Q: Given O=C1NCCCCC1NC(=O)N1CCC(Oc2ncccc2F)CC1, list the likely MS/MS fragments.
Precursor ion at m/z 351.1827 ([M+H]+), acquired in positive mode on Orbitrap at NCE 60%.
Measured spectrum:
- HIGH [over 30%]: 155.081 [C7H11N2O2+]	84.080 [C5H10N+]	56.049 [C3H6N+]	55.054 [C4H7+]
- MID [5 to 30%]: 127.086 [C6H11N2O+]	114.035 [C5H5FNO+]	111.092 [C6H11N2+]	110.060 [C6H8NO+]	82.065 [C5H8N+]	69.070 [C5H9+]	67.054 [C5H7+]	42.034 [C2H4N+]
- LOW [up to 5%]: 100.075 [C5H10NO+]	70.065 [C4H8N+]
